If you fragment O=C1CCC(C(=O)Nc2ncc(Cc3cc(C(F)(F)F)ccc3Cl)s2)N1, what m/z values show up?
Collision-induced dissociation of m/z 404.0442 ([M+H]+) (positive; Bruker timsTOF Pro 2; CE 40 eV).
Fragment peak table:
#m/e	intensity
84.045	28
193.004	9
293.013	100
331.028	64
359.023	31
Ion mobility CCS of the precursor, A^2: 194.3
